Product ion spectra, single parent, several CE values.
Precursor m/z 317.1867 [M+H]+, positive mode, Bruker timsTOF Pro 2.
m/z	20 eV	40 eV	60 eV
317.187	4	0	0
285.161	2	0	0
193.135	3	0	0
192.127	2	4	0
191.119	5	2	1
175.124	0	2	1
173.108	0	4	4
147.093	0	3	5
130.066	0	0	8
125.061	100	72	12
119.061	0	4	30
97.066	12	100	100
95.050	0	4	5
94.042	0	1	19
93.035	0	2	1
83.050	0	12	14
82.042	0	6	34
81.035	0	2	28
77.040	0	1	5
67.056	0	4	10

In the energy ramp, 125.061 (C7H9O2+) starts as the base peak and 97.066 (C6H9O+) ends as it.
Formula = C18H24N2O3
Smiles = C(Nc1ccccc1N1CCC(O)CC1)c1ccc(COC)o1
